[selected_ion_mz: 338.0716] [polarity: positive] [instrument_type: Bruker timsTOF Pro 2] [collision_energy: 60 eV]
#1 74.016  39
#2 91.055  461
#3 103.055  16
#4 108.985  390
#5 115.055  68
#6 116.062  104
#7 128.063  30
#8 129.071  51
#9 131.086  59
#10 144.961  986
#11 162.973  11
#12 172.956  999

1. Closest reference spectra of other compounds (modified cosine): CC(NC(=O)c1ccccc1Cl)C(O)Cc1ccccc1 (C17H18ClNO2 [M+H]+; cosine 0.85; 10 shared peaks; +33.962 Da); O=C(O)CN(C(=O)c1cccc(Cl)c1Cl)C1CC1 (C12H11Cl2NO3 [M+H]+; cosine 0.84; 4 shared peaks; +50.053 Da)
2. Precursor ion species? [M+H]+
3. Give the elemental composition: C17H17Cl2NO2
4. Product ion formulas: 172.956 C7H3Cl2O+; 144.961 C6H3Cl2+; 116.062 C9H8+; 108.985 C6H2Cl+; 91.055 C7H7+
5. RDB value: 9
6. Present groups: amide; alcohol; benzene ring; aryl chloride
7. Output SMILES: O=C(NCC(O)CCc1ccccc1)c1c(Cl)cccc1Cl
8. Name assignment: 2,6-dichloro-N-(2-hydroxy-4-phenylbutyl)benzamide
